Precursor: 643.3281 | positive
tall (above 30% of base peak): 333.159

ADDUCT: [2M+Na]+
FORMULA: C16H23FN2O3
PRECURSOR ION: C32H46F2N4NaO6+
INSTRUMENT: Bruker timsTOF Pro 2
COLLISION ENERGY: 40 eV
CCS: 249.3
